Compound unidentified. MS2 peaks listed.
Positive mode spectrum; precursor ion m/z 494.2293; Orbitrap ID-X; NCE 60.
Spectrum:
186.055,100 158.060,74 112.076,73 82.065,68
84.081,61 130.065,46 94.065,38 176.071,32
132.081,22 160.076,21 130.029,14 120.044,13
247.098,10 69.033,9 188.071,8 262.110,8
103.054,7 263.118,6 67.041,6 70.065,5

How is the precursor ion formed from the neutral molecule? [M+H]+. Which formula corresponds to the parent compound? C28H27N7O2. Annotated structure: CN(C)CC=CC(=O)Nc1cccc(C(=O)Nc2ccc(Nc3nccc(-c4cccnc4)n3)cc2)c1. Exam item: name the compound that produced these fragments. JNK-IN-7.
